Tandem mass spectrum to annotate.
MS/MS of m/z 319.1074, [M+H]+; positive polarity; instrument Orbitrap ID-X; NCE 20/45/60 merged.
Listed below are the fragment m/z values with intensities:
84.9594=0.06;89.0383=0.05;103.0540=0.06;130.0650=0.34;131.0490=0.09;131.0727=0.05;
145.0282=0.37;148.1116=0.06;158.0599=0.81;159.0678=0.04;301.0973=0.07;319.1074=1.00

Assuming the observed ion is [M+H]+, M is 319.1074 - 1.0073 = 318.1001 Da.
Neutral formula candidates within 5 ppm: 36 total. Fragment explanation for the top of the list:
C19H14N2O3 -1.0 ppm, 97%
C10H16FN6O3P -1.4 ppm, 97%
C16H15FN2O4 -4.6 ppm, 97%
Candidate C19H14N2O3 preferred (-1.0 ppm, RDBE 14); candidates such as C16H15FN2O4 achieve the same coverage only with more heteroatom kinds.
Fragment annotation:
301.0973 C19H13N2O2+, loss of water (H2O)
159.0678 C10H9NO+, loss of C9H6NO2
158.0599 C10H8NO+, loss of C9H7NO2
145.0282 C9H5O2+, loss of C10H10N2O
131.0727 C9H9N+, loss of C10H6NO3
130.0650 C9H8N+, loss of C10H7NO3
103.0540 C8H7+, loss of C11H8N2O3
89.0383 C7H5+, loss of C12H10N2O3
Substructure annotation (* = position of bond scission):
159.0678 *Cc1ccc(-c2ccco2)nc1
158.0599 *Cc1ccc(-c2ccco2)nc1
145.0282 *C(=O)c1cc2ccccc2o1
Candidate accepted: O=C(NCc1ccc(-c2ccco2)nc1)c1cc2ccccc2o1, C19H14N2O3.
